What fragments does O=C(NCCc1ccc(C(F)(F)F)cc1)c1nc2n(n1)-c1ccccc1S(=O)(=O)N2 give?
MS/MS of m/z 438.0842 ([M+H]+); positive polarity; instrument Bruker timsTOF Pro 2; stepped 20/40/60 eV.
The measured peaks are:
masses <- c(90.034, 105.045, 117.046, 132.056, 133.046, 145.040, 147.067, 153.052, 157.052, 159.067, 173.058, 175.062, 185.046, 223.029, 249.009, 267.019, 378.067, 398.073, 418.080, 438.086)
heights <- c(7, 8, 4, 18, 19, 6, 5, 29, 10, 8, 10, 10, 9, 19, 100, 7, 6, 9, 4, 73)
